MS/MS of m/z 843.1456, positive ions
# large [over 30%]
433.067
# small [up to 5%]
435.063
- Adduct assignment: [2M+Na]+
- What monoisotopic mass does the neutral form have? 410.0782
- What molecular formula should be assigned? C20H15ClN4O4
- Instrument: Bruker timsTOF Pro 2
- Which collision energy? 40 eV
- CCS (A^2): 281.2
